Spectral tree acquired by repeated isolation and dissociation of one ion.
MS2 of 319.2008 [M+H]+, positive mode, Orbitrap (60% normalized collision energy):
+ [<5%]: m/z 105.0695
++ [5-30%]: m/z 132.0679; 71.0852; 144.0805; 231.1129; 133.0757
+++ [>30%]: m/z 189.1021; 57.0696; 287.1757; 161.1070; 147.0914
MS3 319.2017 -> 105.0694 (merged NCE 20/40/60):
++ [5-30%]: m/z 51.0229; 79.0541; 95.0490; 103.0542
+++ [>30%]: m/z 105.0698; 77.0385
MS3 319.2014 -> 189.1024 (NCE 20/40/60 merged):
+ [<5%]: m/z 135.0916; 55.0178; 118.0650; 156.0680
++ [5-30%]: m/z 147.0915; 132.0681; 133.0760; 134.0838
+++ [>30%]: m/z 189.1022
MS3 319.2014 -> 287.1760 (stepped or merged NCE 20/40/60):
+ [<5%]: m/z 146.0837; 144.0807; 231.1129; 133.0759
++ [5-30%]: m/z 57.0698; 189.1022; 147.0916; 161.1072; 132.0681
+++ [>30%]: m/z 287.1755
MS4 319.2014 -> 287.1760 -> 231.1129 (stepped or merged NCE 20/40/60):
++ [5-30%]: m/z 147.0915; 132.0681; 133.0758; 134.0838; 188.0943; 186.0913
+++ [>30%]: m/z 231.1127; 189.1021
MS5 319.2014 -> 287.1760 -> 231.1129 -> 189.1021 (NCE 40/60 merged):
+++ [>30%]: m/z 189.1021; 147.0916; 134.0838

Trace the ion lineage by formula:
C18H27N2O3+ -(C10H18N2O3)-> C8H9+
C18H27N2O3+ -(C7H14O2)-> C11H13N2O+
C18H27N2O3+ -(CH4O)-> C17H23N2O2+ -(C4H8)-> C13H15N2O2+ -(C2H2O)-> C11H13N2O+
{"formula": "C18H26N2O3", "smiles": "COCCN1C(=O)CCc2cc(NC(=O)CC(C)(C)C)ccc21", "name": "N-[1-(2-METHOXYETHYL)-2-OXO-1,2,3,4-TETRAHYDROQUINOLIN-6-YL]-3,3-DIMETHYLBUTANAMIDE"}
